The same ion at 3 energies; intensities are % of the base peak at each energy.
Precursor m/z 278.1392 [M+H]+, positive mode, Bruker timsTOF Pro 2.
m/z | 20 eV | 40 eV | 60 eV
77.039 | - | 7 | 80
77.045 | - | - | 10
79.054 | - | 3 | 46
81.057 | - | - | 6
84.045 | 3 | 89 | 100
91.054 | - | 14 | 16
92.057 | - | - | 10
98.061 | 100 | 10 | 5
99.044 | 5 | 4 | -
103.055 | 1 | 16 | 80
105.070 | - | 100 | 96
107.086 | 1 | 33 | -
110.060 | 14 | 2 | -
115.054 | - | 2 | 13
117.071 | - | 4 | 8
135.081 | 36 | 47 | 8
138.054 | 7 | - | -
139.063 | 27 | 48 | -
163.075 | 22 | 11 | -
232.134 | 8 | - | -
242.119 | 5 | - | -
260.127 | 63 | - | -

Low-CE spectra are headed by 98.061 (C5H8NO+); high-CE spectra are headed by 84.045 (C4H6NO+).
- Fragment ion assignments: 260.127 C15H18NO3+; 163.075 C10H11O2+; 139.063 C7H9NO2+; 135.081 C9H11O+; 115.054 C9H7+; 110.060 C6H8NO+; 107.086 C8H11+; 105.070 C8H9+
- Which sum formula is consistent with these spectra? C15H19NO4
- Report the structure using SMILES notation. Cc1ccc(C)c(OCC(=O)NC2CC(C(=O)O)C2)c1
